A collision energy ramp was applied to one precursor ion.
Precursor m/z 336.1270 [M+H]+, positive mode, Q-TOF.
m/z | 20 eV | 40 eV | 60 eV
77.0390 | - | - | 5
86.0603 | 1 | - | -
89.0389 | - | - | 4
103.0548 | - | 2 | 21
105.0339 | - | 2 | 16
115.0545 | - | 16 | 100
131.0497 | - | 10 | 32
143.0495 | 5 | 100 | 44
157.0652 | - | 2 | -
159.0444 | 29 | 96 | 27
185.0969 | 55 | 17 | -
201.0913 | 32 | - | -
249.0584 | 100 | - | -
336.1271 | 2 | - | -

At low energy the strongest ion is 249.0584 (C13H13O3S+), but at high energy 115.0545 (C9H7+) outgrows it.
What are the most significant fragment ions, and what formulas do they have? 249.0584 C13H13O3S+, 185.0969 C13H13O+, 143.0495 C10H7O+, 115.0545 C9H7+. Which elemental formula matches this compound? C17H21NO4S. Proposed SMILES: CCCOc1ccc(S(=O)(=O)N2CCOCC2)c2ccccc12.
